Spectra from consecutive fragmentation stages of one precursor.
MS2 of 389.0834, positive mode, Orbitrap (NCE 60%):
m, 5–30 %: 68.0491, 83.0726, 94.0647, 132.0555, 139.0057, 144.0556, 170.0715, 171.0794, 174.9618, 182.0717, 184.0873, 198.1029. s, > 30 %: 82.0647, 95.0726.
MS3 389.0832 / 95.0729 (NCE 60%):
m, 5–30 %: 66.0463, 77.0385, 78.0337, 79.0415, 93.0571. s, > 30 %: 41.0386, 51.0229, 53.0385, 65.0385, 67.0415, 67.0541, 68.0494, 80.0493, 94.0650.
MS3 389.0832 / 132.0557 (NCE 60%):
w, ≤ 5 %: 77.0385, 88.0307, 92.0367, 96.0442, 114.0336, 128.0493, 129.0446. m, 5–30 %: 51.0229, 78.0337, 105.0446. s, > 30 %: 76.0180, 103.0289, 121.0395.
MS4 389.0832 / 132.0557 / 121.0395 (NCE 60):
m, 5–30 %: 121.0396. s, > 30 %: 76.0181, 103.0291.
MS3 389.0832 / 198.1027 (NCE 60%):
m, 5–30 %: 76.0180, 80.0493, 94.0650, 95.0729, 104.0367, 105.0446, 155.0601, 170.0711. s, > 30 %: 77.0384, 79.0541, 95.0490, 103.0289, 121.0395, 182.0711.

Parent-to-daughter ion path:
C18H18ClN4O2S+, minus C12H9ClN3O2S gives C6H9N+
C18H18ClN4O2S+, minus C11H12ClNO2S gives C7H6N3+
C18H18ClN4O2S+, minus C6H6ClNO2S gives C12H12N3+
Adduct: [M+H]+
Formula: C18H17ClN4O2S
Smiles: N#Cc1ccc(N2CC3CCN(S(=O)(=O)c4ccccc4Cl)C3C2)nc1
